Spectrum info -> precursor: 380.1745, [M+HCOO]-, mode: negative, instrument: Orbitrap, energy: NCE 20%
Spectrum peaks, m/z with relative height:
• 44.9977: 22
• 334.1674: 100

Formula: C18H26ClN3O
Precursor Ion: C19H27ClN3O3-
Class: Quinolines and derivatives / Aminoquinolines and derivatives
Name: Hydroxychloroquine
Smiles: c1(NC(C)CCCN(CC)CCO)ccnc2cc(Cl)ccc12
